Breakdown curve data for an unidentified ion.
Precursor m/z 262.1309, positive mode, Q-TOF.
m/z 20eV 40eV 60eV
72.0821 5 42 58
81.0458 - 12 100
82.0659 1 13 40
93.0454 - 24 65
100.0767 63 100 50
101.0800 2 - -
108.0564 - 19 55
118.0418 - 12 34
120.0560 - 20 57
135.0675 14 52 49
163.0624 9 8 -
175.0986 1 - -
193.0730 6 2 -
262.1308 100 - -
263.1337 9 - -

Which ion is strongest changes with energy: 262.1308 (C12H16N5O2+) at the low end, 81.0458 (C4H5N2+) at the high end.
ADDUCT: [M+H]+
FRAGMENTS: 135.0675 C6H7N4+, 120.0560 C6H6N3+, 108.0564 C5H6N3+, 100.0767 C5H10NO+, 93.0454 C5H5N2+, 82.0659 C5H8N+, 81.0458 C4H5N2+, 72.0821 C4H10N+
FORMULA: C12H15N5O2
SMILES: Cc1cncnc1-c1noc(C2CNCC(C)O2)n1
